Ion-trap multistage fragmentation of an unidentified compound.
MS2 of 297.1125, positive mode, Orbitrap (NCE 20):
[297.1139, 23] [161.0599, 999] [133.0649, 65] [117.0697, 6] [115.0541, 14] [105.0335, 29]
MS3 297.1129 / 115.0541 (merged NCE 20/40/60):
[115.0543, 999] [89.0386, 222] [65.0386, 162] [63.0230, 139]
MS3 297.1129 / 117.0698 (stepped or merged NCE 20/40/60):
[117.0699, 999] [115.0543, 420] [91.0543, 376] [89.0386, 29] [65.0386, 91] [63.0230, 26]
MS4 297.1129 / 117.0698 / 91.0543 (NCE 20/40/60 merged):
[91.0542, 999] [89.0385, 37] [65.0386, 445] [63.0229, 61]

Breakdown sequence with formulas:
C18H17O4+, minus C9H10O4 gives C9H7+
C18H17O4+, minus C9H8O4 gives C9H9+, minus C2H2 gives C7H7+
Adduct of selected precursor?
[M+H]+
Which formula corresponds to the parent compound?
C18H16O4
Candidate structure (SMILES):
C(CC(=O)c1ccccc1)C(=O)c1ccc2c(c1)OCCO2
Record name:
Dalosirvat
